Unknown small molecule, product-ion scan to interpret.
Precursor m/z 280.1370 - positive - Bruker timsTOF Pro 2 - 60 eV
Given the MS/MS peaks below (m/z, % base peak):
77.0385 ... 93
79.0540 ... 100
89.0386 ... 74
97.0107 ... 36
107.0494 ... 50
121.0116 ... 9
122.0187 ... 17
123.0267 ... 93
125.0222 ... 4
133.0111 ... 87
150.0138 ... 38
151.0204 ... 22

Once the [M+H]+ adduct is accounted for, M = 280.1370 - 1.0073 = 279.1297 Da.
A 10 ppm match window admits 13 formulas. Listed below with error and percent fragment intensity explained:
C13H15F2N5 +0.6 ppm, 43%
C15H21NO2S +1.5 ppm, 78%
C10H16F3N5O -3.5 ppm, 39%
C8H18FN7OS +7.0 ppm, 72%
C15H18FNO3 +9.5 ppm, 35%
Going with C15H21NO2S here - most fragments fit it, +1.5 ppm off, RDBE 6.
Which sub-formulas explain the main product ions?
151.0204 C8H7OS+, loss of C7H15NO
150.0138 C8H6OS+, loss of C7H16NO
133.0111 C8H5S+, loss of C7H17NO2
123.0267 C7H7S+, loss of C8H15NO2
122.0187 C7H6S+, loss of C8H16NO2
107.0494 C7H7O+, loss of C8H15NOS
97.0107 C5H5S+, loss of C10H17NO2
79.0540 C6H7+, loss of C9H15NO2S
77.0385 C6H5+, loss of C9H17NO2S
Interpreted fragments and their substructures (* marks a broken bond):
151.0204 *C(=O)C1CC1c1ccsc1
150.0138 *C(=O)C1CC1c1ccsc1
123.0267 *C1CC1c1ccsc1
122.0187 *C1CC1c1ccsc1
We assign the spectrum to rac-(1R,2R)-N-[1-(oxan-4-yl)ethyl]-2-(thiophen-3-yl)cyclopropane-1-carboxamide, formula C15H21NO2S, SMILES CC(NC(=O)C1CC1c1ccsc1)C1CCOCC1.
